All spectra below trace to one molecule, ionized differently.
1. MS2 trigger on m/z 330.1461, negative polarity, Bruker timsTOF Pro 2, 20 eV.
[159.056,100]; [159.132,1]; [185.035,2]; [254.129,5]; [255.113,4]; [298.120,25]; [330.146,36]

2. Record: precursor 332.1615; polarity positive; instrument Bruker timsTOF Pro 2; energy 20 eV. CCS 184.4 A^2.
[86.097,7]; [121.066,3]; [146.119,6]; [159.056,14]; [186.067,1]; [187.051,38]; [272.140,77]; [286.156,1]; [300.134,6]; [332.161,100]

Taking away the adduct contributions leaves 331.1534 from 330.1461 as [M-H]-, 331.1542 from 332.1615 as [M+H]+.
1. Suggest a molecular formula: C17H21N3O4
2. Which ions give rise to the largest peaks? from the [M-H]- precursor, 298.120 C16H16N3O3-, 255.113 C15H15N2O2-, 254.129 C15H16N3O-, 159.056 C9H7N2O-
3. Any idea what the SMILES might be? COC(=O)C(CC(C)C)NC(=O)Cc1n[nH]c(=O)c2ccccc12
